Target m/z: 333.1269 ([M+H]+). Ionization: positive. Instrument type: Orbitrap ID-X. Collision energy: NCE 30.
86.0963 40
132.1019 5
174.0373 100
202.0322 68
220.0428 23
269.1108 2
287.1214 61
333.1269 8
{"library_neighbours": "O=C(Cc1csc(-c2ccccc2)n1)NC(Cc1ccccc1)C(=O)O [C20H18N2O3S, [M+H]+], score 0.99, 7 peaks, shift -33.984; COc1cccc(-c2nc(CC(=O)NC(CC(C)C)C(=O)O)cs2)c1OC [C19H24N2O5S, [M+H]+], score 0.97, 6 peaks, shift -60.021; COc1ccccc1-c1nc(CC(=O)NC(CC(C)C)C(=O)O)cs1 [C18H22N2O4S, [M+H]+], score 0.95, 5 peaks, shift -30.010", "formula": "C17H20N2O3S", "precursor_ion": "C17H21N2O3S+", "fragments": "287.1214 C16H19N2OS+, 220.0428 C11H10NO2S+, 202.0322 C11H8NOS+, 174.0373 C10H8NS+, 132.1019 C6H14NO2+, 86.0963 C5H12N+", "diagnostic_ions": "86.0963 = leucine/isoleucine immonium", "smiles": "CC(C)CC(NC(=O)Cc1csc(-c2ccccc2)n1)C(=O)O"}
